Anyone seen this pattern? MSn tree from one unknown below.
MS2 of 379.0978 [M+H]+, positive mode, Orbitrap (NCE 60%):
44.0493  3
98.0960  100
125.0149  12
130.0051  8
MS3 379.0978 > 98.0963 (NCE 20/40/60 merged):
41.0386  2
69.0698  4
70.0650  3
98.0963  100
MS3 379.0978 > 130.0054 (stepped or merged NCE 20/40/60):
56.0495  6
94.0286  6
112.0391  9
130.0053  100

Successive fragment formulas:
C19H21Cl2N2O2+ -(C13H9Cl2NO2)-> C6H12N+
C19H21Cl2N2O2+ -(C14H16ClNO)-> C5H5ClNO+
Question: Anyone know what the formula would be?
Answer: C19H20Cl2N2O2
Question: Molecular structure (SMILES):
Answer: O=C(Cc1ccccc1Cl)N1CCC(COc2ccncc2Cl)CC1
Question: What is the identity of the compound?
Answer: 2-(2-chlorophenyl)-1-(4-{[(3-chloropyridin-4-yl)oxy]methyl}piperidin-1-yl)ethan-1-one
